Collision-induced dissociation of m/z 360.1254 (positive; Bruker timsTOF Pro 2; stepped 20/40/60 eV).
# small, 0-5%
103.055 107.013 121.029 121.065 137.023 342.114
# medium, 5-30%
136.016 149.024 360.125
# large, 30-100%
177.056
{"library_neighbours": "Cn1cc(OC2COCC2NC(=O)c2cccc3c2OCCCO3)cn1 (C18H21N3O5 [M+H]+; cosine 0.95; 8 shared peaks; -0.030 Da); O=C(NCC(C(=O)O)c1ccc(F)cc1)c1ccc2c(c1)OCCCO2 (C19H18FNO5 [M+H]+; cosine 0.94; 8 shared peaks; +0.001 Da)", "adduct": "[M+H]+", "neutral_mass": "359.1169", "candidate_formulas": "C19H18FNO5 (+3.4 ppm), C12H21N7O2S2 (-4.7 ppm), C19H19ClFN3O (-5.4 ppm); 85 CHNOPSFCl formulas within 10 ppm", "formula": "C19H18FNO5", "smiles": "O=C(NCC(C(=O)O)c1ccc(F)cc1)c1cccc2c1OCCCO2"}
